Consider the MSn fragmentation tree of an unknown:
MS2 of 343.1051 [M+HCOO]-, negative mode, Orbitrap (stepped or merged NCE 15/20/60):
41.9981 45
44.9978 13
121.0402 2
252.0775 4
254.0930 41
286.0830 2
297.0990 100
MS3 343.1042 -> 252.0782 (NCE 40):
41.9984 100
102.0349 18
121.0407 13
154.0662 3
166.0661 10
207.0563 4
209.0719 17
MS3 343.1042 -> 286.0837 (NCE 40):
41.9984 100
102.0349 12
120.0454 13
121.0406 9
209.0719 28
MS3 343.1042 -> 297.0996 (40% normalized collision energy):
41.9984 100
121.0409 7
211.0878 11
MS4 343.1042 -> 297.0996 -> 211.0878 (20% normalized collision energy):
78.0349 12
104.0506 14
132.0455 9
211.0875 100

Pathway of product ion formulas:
C16H15N4O5- -(C2H5NO3)-> C14H10N3O2-
C16H15N4O5- -(CH2O2)-> C15H13N4O3- -(C2H2N2O2)-> C13H11N2O-
formula	C15H14N4O3
smiles	c1(C(N)=O)cccc(C(=O)NC(C(N)=O)c2ccccc2)n1
name	N2-[carbamoyl(phenyl)methyl]pyridine-2,6-dicarboxamide
